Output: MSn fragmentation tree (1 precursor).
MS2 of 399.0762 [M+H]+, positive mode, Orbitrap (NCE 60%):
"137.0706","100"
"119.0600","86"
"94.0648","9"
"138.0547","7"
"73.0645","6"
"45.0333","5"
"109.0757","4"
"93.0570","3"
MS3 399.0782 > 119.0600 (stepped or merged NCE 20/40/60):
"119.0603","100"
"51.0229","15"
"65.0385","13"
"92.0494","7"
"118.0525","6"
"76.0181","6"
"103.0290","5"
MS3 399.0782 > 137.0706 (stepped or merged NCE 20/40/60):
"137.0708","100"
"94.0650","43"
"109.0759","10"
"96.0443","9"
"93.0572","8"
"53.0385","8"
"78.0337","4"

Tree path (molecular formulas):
C17H20ClN2O5S+ -(C10H13ClO5S)-> C7H7N2+
C17H20ClN2O5S+ -(C10H11ClO4S)-> C7H9N2O+
1. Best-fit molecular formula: C17H19ClN2O5S
2. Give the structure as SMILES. COCC(C)Oc1ccc(Cl)cc1S(=O)(=O)NC(=O)c1ccnc(C)c1
